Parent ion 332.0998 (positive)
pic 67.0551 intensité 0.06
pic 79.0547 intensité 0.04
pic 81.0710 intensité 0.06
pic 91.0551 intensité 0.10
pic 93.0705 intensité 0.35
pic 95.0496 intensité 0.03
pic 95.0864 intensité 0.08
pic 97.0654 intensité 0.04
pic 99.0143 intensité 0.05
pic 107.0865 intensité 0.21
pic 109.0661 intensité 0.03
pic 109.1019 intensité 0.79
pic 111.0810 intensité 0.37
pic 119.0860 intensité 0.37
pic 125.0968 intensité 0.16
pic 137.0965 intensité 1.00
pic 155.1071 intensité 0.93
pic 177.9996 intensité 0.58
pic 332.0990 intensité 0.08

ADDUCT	[M+H]+
CANDIDATE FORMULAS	C13H21Cl2F2NO2 (+2.4 ppm), C14H21NO4S2 (+4.0 ppm), C13H24Cl2FNOS (-4.4 ppm), C13H16F2N3O3P (+8.4 ppm); 67 CHNOPSFCl formulas within 10 ppm
FORMULA	C14H21NO4S2
FRAGMENTS	155.1071 C9H15O2+; 137.0965 C9H13O+; 109.1019 C8H13+
SMILES	CS(=O)(=O)c1ccsc1NC(=O)CCCC1CCOCC1
INSTRUMENT	Bruker timsTOF Pro 2
COLLISION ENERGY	20 eV
CCS	170.6
